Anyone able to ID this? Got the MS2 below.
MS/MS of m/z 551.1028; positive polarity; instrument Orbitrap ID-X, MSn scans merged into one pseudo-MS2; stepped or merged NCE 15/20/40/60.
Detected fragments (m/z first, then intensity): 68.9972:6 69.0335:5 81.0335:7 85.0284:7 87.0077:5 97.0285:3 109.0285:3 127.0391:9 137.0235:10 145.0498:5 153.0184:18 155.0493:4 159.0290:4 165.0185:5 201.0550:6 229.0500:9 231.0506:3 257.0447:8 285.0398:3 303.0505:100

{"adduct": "[M+H]+", "formula": "C24H22O15", "groups": "carboxylic acid; ester; phenol; alcohol; glycoside; benzene ring", "smiles": "O=C(O)CC(=O)OCC1OC(Oc2c(-c3ccc(O)c(O)c3)oc3cc(O)cc(O)c3c2=O)C(O)C(O)C1O", "name": "Quercetin 3-O-malonylglucoside", "reported_from": "Morus alba"}
